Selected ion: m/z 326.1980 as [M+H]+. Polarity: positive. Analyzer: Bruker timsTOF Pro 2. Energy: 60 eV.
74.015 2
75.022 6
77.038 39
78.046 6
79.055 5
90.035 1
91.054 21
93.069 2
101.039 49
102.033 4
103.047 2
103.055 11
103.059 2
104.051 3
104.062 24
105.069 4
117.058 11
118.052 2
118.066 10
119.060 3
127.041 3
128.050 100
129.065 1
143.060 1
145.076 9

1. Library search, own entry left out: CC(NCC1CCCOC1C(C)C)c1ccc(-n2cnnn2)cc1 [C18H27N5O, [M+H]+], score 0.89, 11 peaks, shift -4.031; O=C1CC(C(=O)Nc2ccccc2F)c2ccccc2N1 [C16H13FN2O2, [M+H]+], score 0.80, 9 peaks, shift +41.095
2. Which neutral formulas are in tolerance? C18H23N5O (+1.4 ppm), C15H24FN5O2 (-2.1 ppm), C17H28ClN3O (-4.2 ppm), C12H25F2N5O3 (-5.6 ppm), C11H28N5O4P (+8.7 ppm); 22 CHNOPSFCl formulas within 10 ppm
3. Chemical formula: C18H23N5O
4. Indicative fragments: 91.054 = benzyl/tropylium; 77.038 = phenyl
5. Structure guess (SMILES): CC(NC1C2CCOC2C12CCC2)c1ccc(-n2cnnn2)cc1
